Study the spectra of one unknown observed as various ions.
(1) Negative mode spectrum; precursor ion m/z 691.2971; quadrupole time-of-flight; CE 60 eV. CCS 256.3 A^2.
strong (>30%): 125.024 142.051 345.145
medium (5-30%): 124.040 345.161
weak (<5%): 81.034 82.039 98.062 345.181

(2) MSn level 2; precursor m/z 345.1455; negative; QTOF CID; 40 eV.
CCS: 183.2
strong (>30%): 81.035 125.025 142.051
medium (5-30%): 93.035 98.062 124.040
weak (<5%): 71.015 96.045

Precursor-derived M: 346.1522 from 691.2971 as [2M-H]-; 346.1528 from 345.1455 as [M-H]-.
Q: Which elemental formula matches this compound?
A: C18H22N2O5
Q: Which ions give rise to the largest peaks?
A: from the [M-H]- precursor, 142.051 C6H8NO3-, 125.025 C6H5O3-, 124.040 C6H6NO2-, 93.035 C6H5O-, 81.035 C5H5O-
Q: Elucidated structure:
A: c1ccccc1OCCN1CC(NC(=O)C2CCC2C(=O)O)CC1=O
